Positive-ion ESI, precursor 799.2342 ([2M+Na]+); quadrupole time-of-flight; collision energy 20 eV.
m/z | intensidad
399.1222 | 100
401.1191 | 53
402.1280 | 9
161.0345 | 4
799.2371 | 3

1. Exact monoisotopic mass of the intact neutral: 388.1205
2. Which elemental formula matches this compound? C18H20N4O4S
3. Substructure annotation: amide, sulfonamide, benzene ring, pyrimidine
4. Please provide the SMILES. CC(=O)N1CCc2ccc(S(=O)(=O)N3CCc4c(ncn(C)c4=O)C3)cc21
5. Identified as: 7-[(1-acetyl-2,3-dihydro-1H-indol-6-yl)sulfonyl]-3-methyl-3H,4H,5H,6H,7H,8H-pyrido[3,4-d]pyrimidin-4-one
